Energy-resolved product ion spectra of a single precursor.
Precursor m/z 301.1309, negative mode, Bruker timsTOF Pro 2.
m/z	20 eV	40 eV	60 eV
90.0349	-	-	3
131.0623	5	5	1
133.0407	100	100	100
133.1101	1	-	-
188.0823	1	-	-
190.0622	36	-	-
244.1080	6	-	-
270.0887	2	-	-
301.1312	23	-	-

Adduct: [M-H]-
Formula: C15H18N4O3
Smiles: CNC(=O)Nc1cccc(NC(=O)c2cc(C(C)C)no2)c1
